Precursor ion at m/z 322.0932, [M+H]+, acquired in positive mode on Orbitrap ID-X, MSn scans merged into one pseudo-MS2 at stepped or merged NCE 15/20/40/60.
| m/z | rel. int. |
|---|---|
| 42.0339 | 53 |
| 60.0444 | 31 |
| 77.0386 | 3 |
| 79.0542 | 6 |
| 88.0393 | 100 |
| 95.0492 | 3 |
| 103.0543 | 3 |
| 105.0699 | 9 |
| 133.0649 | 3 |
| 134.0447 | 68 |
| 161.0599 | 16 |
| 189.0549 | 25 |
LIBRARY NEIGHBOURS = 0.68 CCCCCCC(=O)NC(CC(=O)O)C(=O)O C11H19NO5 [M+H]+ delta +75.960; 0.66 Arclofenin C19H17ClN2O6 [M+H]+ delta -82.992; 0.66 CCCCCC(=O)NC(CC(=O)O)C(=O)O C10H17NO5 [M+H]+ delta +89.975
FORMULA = C15H15NO7
DIAGNOSTIC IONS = 77.0386 = phenyl
CLASS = Phenylpropanoids and polyketides > Coumarins and derivatives > Hydroxycoumarins
NAME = Calcein Blue
SMILES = Cc1cc(=O)oc2c(CN(CC(=O)O)CC(=O)O)c(O)ccc12
